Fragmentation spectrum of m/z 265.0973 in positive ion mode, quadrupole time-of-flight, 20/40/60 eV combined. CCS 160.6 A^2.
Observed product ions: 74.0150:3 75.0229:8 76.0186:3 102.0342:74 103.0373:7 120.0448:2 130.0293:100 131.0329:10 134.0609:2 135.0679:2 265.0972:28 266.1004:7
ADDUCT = [M+H]+
FORMULA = C16H12N2O2
SMILES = N#Cc1cccc(C(=O)N2CCOc3ccccc32)c1
